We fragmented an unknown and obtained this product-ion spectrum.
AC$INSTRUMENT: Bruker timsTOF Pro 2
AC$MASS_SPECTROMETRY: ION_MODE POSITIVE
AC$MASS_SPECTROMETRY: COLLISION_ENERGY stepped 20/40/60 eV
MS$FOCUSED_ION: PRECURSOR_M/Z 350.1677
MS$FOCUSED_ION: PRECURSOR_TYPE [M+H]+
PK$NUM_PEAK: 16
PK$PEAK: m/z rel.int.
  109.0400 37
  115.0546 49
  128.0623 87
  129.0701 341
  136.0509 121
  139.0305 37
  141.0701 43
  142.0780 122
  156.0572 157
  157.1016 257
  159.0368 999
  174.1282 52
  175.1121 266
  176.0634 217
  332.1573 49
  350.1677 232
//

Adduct [M+H]+ -> M = 350.1677 - 1.0073 = 349.1604 Da
My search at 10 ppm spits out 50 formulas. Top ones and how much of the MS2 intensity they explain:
C18H21F2N3O2 +0.7 ppm, 100%
C19H25FNO2P -0.8 ppm, 94%
C11H18F3N9O +5.1 ppm, 86%
We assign C18H21F2N3O2, which fits the MS/MS peaks best (+0.7 ppm; RDBE = 9).
Here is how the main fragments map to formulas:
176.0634 C6H8F2N3O+, loss of C12H14O
175.1121 C12H15O+, loss of C6H7F2N3O
159.0368 C6H5F2N2O+, loss of C12H17NO
157.1016 C12H13+, loss of C6H9F2N3O2
156.0572 C6H7FN3O+, loss of C12H15FO
142.0780 C6H9FN3+, loss of C12H13FO2
129.0701 C10H9+, loss of C8H13F2N3O2
Bond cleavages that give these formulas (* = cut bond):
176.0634 *NC(=O)c1cnn(C)c1C(F)F
175.1121 *CC1(CC)OCCc2ccccc21
159.0368 *C(=O)c1cnn(C)c1C(F)F
Best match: CCC1(CNC(=O)c2cnn(C)c2C(F)F)OCCc2ccccc21 [C18H21F2N3O2]
